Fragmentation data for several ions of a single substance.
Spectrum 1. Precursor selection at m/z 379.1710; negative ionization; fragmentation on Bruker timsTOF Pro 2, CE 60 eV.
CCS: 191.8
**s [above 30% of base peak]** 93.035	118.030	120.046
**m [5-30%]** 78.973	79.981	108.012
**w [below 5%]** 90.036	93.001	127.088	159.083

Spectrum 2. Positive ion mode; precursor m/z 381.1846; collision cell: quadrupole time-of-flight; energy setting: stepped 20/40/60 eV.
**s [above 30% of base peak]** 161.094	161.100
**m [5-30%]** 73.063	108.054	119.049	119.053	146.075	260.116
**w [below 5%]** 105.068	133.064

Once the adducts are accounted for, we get 380.1783 from 379.1710 as [M-H]-, 380.1773 from 381.1846 as [M+H]+.
Formula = C19H28N2O4S
Fragments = from the [M-H]- precursor, 120.046 C7H6NO-; 118.030 C7H4NO-; 108.012 C2H6NO2S-; 93.035 C6H5O-; 79.981 H2NO2S-
Smiles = c1ccc2c(c1)OC(C)(C)CC2NC(=O)C1CCN(S(=O)(=O)CC)CC1
